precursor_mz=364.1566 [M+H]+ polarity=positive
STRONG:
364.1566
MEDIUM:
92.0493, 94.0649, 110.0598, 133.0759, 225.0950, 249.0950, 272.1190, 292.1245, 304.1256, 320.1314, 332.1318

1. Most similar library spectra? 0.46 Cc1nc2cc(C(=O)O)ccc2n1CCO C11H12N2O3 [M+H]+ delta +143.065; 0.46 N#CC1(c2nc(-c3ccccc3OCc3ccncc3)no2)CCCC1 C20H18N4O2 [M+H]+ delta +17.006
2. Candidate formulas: C20H18FN5O (-0.6 ppm), C12H22FN7O3S (+1.2 ppm), C9H27Cl2N9S (+1.7 ppm), C9H21ClF3N9O (-4.5 ppm); 37 CHNOPSFCl formulas within 5 ppm
3. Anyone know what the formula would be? C20H18FN5O
4. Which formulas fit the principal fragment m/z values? 332.1318 C19H15FN5+, 320.1314 C18H15FN5+, 94.0649 C6H8N+, 92.0493 C6H6N+
5. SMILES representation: Cc1cccc(-c2[nH]ncc2-c2ccc(F)c(-c3cnn(CCO)c3)c2)n1
6. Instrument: Orbitrap ID-X
7. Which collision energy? merged NCE 20/60
